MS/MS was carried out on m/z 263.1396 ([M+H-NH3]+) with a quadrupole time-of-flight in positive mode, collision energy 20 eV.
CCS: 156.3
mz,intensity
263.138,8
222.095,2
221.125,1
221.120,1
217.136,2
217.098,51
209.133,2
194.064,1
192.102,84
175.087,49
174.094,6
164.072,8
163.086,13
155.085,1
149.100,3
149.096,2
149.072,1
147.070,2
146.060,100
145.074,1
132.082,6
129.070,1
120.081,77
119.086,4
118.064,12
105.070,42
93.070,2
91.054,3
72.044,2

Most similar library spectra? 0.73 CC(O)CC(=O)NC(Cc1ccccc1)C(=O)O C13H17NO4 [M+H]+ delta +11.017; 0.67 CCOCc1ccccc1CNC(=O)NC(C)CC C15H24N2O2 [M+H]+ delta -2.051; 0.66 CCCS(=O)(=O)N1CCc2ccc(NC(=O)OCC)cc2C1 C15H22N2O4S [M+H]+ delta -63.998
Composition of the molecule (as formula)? C14H21N3O3
Key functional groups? amide; urea; benzene ring
Assigned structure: CCOCc1ccccc1CNC(=O)NCCC(N)=O
